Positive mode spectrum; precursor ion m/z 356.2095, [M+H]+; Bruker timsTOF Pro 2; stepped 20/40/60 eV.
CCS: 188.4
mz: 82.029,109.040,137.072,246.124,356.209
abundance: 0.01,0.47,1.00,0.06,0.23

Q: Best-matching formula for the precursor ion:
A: C19H26N5O2+
Q: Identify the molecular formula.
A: C19H25N5O2
Q: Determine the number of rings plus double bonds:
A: 10
Q: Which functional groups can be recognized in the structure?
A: amide; pyrrolidine; pyrazole
Q: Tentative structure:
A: CCn1ncc(C(=O)N2CC3CCCC3(c3nnc(C4CC4)o3)C2)c1C
